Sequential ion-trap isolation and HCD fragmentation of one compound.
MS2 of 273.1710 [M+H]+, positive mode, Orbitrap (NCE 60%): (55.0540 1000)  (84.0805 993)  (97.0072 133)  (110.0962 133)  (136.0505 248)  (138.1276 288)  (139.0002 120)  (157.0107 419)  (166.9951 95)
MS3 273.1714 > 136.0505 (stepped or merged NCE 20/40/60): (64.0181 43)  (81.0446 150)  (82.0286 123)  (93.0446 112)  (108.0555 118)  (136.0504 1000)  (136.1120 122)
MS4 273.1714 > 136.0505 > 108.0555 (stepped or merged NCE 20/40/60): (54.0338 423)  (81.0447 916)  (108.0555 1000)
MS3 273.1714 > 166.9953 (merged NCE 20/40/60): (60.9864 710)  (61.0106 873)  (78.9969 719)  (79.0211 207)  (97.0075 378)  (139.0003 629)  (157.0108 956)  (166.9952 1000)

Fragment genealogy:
C15H21N4O+ -(C9H15N)-> C6H6N3O+ -(CO)-> C5H6N3+
From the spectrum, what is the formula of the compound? C15H20N4O. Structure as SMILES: C1C(n2c(=O)[nH]c3cccnc32)CCCN1CC1CC1.
